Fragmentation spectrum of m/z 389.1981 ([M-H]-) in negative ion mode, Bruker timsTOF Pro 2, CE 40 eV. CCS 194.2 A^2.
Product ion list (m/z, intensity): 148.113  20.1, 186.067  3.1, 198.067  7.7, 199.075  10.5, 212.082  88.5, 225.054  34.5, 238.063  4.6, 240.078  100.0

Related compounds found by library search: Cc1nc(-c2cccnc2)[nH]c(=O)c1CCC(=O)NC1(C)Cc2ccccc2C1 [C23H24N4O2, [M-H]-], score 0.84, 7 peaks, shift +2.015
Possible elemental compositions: C23H26N4O2 (-0.5 ppm), C19H35Cl2F3 (-3.6 ppm), C17H28F2N4O4 (-6.4 ppm); 77 CHNOPSFCl formulas within 10 ppm
From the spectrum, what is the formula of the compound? C23H26N4O2
Fragment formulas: 240.078 C13H10N3O2-; 225.054 C12H7N3O2-; 212.082 C12H10N3O-; 198.067 C11H8N3O-; 148.113 C10H14N-
m/z 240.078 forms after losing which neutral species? C10H15N
Which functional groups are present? amide, benzene ring, pyridine, pyrimidine
Compound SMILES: Cc1nc(-c2cccnc2)[nH]c(=O)c1CCC(=O)N(C)c1ccc(C(C)C)cc1
